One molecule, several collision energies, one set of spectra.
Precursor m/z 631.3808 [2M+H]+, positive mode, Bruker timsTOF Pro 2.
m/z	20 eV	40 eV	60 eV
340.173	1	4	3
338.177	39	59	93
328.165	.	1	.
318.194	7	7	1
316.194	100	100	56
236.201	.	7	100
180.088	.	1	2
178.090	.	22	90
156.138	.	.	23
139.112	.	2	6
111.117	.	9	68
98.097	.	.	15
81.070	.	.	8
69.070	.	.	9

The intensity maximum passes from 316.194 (C16H30NO3S+) at low energy to 236.201 (C15H26NO+) at high energy.
Determine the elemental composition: C16H29NO3S. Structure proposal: CCC1CCCCC1C(=O)NC1CCCC(S(C)(=O)=O)C1.
